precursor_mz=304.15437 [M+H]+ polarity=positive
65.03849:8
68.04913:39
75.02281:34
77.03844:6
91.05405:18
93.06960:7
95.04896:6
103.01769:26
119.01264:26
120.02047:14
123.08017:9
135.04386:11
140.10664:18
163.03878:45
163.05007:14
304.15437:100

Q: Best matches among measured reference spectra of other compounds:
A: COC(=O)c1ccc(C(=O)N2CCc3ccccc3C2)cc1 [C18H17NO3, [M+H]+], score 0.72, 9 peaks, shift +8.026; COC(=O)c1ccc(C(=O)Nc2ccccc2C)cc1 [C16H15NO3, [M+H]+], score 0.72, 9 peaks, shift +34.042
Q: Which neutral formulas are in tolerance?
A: C17H21NO4 (+0.1 ppm), C9H23ClFN5O3 (-0.8 ppm), C12H22ClN5O2 (+2.9 ppm), C10H18F5N5 (-3.8 ppm), C18H22FNS (+4.6 ppm); 13 CHNOPSFCl formulas within 5 ppm
Q: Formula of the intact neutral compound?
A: C17H21NO4
Q: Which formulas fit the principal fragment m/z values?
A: 163.03878 C9H7O3+; 119.01264 C7H3O2+; 103.01769 C7H3O+; 75.02281 C6H3+; 68.04913 C4H6N+
Q: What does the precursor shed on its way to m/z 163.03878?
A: C8H15NO
Q: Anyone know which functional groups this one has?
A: ester; amide; methoxy; benzene ring; piperidine; pyrrolidine
Q: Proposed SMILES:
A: COC(=O)c1ccc(C(=O)N2C3CCC2CC(OC)C3)cc1
Q: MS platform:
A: Orbitrap ID-X, MSn scans merged into one pseudo-MS2
Q: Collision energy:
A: stepped or merged NCE 20/40/45/60
